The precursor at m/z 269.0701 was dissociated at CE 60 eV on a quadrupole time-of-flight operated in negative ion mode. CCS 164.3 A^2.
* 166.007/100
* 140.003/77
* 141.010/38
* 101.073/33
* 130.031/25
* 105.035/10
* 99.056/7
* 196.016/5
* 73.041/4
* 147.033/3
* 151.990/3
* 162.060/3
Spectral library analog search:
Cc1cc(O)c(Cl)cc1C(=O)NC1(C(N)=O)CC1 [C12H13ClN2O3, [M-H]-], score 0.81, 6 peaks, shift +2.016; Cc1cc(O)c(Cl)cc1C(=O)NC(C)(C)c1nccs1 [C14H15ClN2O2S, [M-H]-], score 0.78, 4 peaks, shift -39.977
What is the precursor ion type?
[M-H]-
Formula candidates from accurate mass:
C12H15ClN2O3 (+0.9 ppm), C10H17ClF2N2S (+1.8 ppm), C8H16F2N4S2 (-4.0 ppm); 29 CHNOPSFCl formulas within 10 ppm
Neutral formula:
C12H15ClN2O3
Best-matching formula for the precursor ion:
C12H14ClN2O3-
Structure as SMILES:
CCNC(=O)CNC(=O)c1cc(Cl)c(O)cc1C
